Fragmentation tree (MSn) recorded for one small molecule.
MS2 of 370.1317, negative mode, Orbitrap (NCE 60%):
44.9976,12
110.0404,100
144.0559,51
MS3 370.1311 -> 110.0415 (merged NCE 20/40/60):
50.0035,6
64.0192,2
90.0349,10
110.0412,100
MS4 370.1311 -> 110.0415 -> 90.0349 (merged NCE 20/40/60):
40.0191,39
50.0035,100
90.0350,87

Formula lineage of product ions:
C18H17FN5O3- -(C12H12N4O3)-> C6H5FN- -(FH)-> C6H4N-
Question: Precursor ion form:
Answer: [M+HCOO]-
Question: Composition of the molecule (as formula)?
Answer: C17H16FN5O
Question: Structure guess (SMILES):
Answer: c1cc(F)ccc1NC(=O)NCCn1ccc(-c2ccccn2)n1
